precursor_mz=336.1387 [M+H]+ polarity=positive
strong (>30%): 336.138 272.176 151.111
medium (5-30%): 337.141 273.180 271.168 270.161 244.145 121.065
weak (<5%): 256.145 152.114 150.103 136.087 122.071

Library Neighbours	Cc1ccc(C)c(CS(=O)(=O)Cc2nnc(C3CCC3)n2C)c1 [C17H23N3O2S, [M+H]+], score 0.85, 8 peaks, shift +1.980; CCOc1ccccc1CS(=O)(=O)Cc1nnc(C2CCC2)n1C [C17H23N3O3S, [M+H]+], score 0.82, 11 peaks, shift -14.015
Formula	C16H21N3O3S
Rdbe	8
Smiles	COc1cccc(CS(=O)(=O)Cc2nnc(C3CCC3)n2C)c1
Instrument	Bruker timsTOF Pro 2
Collision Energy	20 eV
Ccs	173.5
